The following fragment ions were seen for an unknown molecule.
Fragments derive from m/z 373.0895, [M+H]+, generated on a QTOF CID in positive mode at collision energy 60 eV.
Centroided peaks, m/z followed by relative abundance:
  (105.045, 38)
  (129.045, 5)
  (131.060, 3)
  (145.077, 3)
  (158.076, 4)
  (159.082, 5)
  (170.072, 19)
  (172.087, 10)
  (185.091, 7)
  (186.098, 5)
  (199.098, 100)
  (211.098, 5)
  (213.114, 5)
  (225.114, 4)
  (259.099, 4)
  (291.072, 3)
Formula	C18H17ClN4OS
Groups	aniline nitrogen; pyridine; morpholine; thiophene; pyrimidine; aryl chloride
Smiles	Cc1cc(N2CCOC(c3ccc(Cl)s3)C2)nc(-c2cccnc2)n1
